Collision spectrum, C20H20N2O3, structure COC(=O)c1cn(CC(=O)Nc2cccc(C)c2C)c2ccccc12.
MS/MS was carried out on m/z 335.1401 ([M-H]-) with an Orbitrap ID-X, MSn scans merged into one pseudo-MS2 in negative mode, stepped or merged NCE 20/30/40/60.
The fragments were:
Major, > 30 %: m/z 128.0506; 174.0559
Moderate, 5–30 %: m/z 335.1401; 188.0713; 115.0428; 142.0298; 65.9985
Minor, ≤ 5 %: m/z 172.0402; 130.0662; 159.0325; 173.0480
